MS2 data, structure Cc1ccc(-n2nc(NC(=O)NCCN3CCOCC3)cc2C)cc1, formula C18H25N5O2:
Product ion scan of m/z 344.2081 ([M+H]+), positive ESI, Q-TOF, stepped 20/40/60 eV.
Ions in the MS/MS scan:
- S > 30 %: 214.098
- M 5–30 %: 114.092,131.073,131.118,144.081,145.077,147.093,171.090,174.067,344.209
- W ≤ 5 %: 118.065,130.066,156.069,172.084,257.140
Collision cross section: 191.3
